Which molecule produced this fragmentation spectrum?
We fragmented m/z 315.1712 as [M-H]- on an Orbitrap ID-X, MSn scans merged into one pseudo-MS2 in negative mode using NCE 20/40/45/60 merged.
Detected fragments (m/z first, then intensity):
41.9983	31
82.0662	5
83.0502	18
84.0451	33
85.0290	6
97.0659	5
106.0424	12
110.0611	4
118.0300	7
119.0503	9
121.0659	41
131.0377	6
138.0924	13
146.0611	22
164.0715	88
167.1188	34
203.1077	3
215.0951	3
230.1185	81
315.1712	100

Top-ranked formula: C18H24N2O3. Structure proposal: CCc1ccc(O)c(C(=O)N2CCC(NC(=O)C3CC3)CC2)c1.
